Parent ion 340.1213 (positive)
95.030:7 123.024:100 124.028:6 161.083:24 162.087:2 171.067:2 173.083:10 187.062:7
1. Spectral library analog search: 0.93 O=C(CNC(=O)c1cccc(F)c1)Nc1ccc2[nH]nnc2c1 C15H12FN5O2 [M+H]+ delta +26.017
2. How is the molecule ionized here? [M+H]+
3. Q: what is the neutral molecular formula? C17H14FN5O2
4. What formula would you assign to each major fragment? 123.024 C7H4FO+; 95.030 C6H4F+
5. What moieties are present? amide; benzene ring; aryl fluoride
6. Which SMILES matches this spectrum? O=C(CNC(=O)c1ccccc1F)Nc1cccc(-n2cnnc2)c1
7. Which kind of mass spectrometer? Bruker timsTOF Pro 2
8. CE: 40 eV
9. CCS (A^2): 190.1
